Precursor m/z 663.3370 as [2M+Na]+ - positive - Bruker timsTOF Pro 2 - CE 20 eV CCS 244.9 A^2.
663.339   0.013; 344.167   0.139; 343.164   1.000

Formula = C17H24N2O4
Fragments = 343.164 C17H24N2NaO4+
Rdbe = 7
